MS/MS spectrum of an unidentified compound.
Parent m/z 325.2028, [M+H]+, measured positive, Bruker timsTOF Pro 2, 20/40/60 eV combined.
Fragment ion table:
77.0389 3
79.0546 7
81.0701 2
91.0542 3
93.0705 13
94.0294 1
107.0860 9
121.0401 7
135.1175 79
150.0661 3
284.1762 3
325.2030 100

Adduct [M+H]+ -> M = 325.2028 - 1.0073 = 324.1955 Da
Within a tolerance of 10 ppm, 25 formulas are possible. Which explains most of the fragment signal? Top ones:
C19H24N4O +1.6 ppm, 100%
C16H25FN4O2 -1.9 ppm, 100%
C17H29N2O2P -3.5 ppm, 98%
C18H29ClN2O -4.1 ppm, 98%
Tied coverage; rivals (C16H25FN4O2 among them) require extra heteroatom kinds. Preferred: C19H24N4O, +1.6 ppm, RDBE 10.
What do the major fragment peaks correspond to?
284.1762 C17H22N3O+, loss of acetonitrile (C2H3N)
135.1175 C10H15+, loss of C9H10N4O
121.0401 C6H5N2O+, loss of C13H20N2
107.0860 C8H11+, loss of C11H14N4O
93.0705 C7H9+, loss of C12H16N4O
79.0546 C6H7+, loss of C13H18N4O
These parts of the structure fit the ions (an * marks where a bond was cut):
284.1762 *CN(C(=O)c1cncnc1C)C12CC3CC(CC(C3)C1)C2
135.1175 *C12CC3CC(CC(C3)C1)C2
121.0401 *C(=O)c1cncnc1C
Matched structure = N-(adamantan-1-yl)-N-(2-cyanoethyl)-4-methylpyrimidine-5-carboxamide, C19H24N4O, Cc1ncncc1C(=O)N(CCC#N)C12CC3CC(CC(C3)C1)C2
Stereochemical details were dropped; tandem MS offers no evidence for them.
